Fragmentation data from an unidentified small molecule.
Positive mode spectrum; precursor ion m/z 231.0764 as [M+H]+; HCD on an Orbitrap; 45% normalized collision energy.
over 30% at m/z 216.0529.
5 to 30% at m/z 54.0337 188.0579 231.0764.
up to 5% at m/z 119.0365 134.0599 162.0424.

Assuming [M+H]+, what neutral mass results? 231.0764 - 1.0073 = 230.0691 Da.
Only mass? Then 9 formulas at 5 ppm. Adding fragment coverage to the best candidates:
C12H10N2O3 -0.1 ppm, 100%
C10H12F2N2S +0.9 ppm, 76%
C7H11ClN6O +3.6 ppm, 10%
C7H13F3N2OS -4.1 ppm, 7%
C6H11N6O2P +4.4 ppm, 32%
m/z 188.0579 -> C10H8N2O2+ (from C12H10N2O3); no match within C10H12F2N2S.
The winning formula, C12H10N2O3, shows a -0.1 ppm deviation and RDBE 9.
Main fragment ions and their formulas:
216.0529 C11H8N2O3+, loss of a methyl radical (CH3)
188.0579 C10H8N2O2+, loss of C2H3O
For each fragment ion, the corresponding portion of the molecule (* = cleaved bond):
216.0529 *Oc1ccccc1-c1ncc(C(=O)O)cn1
Taken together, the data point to c1ccc(-c2ncc(C(=O)O)cn2)c(OC)c1 (C12H10N2O3).
